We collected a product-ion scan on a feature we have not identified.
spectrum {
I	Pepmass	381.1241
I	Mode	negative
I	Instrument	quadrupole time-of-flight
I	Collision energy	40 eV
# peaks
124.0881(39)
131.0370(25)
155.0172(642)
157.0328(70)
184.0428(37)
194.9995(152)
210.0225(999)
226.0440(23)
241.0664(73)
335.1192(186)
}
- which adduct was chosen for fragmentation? [M+HCOO]-
- How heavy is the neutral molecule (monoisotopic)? 336.1256
- Give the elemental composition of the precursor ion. C16H21N4O5S-
- Peak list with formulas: 335.1192 C15H19N4O3S-, 241.0664 C10H13N2O3S-, 210.0225 C9H8NO3S-, 157.0328 C7H9O2S-, 155.0172 C7H7O2S-
- Give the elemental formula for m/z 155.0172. C7H7O2S-
- Characteristic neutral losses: CH2O2 (formic acid from the adduct) to 335.1192
- Give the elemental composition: C15H20N4O3S
- What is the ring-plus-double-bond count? 8
- List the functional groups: urea; benzene ring; pyrazole
- Elucidated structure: CN(Cc1cnn(C)c1)C(=O)NCc1ccc(S(C)(=O)=O)cc1
